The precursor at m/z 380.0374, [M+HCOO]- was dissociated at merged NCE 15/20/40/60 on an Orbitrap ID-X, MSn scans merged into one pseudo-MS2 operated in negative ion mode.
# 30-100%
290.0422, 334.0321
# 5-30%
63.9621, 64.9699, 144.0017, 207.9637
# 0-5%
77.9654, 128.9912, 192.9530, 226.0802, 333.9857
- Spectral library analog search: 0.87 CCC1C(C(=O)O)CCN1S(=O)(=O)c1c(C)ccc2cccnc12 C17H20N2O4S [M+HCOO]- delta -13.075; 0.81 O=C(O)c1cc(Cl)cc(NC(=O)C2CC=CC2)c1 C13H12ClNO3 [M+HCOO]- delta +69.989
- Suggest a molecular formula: C13H15ClFNO4S
- Top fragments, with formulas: 334.0321 C13H14ClFNO4S-; 290.0422 C12H14ClFNO2S-; 207.9637 C6H4ClFNO2S-; 64.9699 HO2S-; 63.9621 O2S-
- Observed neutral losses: CH2O2 (formic acid from the adduct) to 334.0321
- SMILES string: O=C(O)CCC1CCCN1S(=O)(=O)c1cc(F)ccc1Cl
